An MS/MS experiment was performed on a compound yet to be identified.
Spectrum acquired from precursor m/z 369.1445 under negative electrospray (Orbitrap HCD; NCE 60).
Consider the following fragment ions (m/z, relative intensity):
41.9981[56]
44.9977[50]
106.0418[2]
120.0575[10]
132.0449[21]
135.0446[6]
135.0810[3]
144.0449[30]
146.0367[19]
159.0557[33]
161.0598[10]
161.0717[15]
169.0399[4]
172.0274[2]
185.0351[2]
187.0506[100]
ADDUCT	[M+HCOO]-
FRAGMENTS	187.0506 C10H7N2O2-, 159.0557 C9H7N2O-, 144.0449 C9H6NO-, 132.0449 C8H6NO-, 41.9981 CNO-
DIAGNOSTIC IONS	41.9981 = cyanate
FORMULA	C19H20N2O3
RDBE	11
GROUPS	amide, lactam, methoxy, benzene ring
SMILES	COc1cc(CC(=O)Nc2cccc3c2CCNC3=O)ccc1C
